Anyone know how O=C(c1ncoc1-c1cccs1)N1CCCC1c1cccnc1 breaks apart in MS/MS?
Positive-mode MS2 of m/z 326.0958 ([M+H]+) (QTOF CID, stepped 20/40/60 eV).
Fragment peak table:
110.9902 14
117.0575 14 C8H7N+
122.0062 74 C6H4NS+
130.0654 14 C9H8N+
132.0810 23 C9H10N+
150.0012 27 C7H4NOS+
177.9962 64 C8H4NO2S+
326.0966 100 C17H16N3O2S+
CCS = 178.9
